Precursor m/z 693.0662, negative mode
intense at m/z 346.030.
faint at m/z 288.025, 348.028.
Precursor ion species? [2M-H]-
Anyone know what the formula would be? C17H11ClFNO4
Instrument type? Bruker timsTOF Pro 2
Collision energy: 20 eV
CCS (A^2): 235.7
